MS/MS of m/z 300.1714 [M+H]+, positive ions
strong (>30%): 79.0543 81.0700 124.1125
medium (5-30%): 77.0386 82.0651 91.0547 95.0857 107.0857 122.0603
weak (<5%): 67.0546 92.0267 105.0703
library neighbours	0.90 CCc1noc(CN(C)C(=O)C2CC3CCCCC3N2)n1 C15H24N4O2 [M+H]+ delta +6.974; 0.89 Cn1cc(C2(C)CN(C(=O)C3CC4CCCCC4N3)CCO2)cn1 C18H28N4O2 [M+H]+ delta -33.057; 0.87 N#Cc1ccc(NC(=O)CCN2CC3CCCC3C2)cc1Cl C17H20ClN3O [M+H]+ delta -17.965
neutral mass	299.1634
candidate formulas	C17H21N3O2 (+2.5 ppm), C14H25N3O2S (-8.8 ppm), C12H19F2N7 (-9.6 ppm); 22 CHNOPSFCl formulas within 10 ppm
formula	C17H21N3O2
rdbe	9
smiles	COc1ccc(-c2noc(C3CC4(CCCC4)CN3)n2)cc1
instrument	Bruker timsTOF Pro 2
collision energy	60 eV
ccs	181.1
